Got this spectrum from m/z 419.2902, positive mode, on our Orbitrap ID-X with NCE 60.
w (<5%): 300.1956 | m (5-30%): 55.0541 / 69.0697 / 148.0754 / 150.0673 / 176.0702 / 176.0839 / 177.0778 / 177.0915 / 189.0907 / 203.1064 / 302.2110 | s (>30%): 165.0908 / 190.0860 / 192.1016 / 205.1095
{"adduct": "[M+H]+", "neutral_mass": "418.2832", "candidate_formulas": "C24H38N2O4 (-0.6 ppm), C17H38N8O2S (-2.2 ppm), C19H38F4N2O3 (+2.6 ppm), C27H37F3 (-4.3 ppm); 19 CHNOPSFCl formulas within 5 ppm", "formula": "C24H38N2O4", "fragments": "205.1095 C12H15NO2+; 192.1016 C11H14NO2+; 190.0860 C11H12NO2+", "class": "Organic acids and derivatives > Carboxylic acids and derivatives", "smiles": "C12CC(OC(=O)C(N)C(C)C)C(CC(C)C)CN1CCc1cc(OC)c(OC)cc12", "name": "Valbenazine"}
